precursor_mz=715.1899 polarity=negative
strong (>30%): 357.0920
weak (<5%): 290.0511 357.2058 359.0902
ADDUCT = [2M-H]-
FORMULA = C18H18N2O4S
RDBE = 11
INSTRUMENT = Bruker timsTOF Pro 2
COLLISION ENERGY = 40 eV
CCS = 257.9
